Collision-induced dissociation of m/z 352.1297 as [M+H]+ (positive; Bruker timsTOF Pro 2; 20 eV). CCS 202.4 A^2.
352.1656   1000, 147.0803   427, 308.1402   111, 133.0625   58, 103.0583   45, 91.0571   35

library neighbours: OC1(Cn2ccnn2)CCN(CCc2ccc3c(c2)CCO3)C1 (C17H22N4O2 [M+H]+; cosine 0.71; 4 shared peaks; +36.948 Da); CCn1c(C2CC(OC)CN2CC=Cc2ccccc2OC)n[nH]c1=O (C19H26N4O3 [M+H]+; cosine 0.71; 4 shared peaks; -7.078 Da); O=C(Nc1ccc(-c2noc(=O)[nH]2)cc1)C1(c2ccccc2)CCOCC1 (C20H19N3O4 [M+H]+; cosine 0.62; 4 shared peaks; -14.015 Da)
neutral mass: 351.1219
formula: C19H17N3O4
smiles: c1cc(OCC(=O)Nc2cccc(-c3noc(=O)[nH]3)c2)cc2c1CCC2
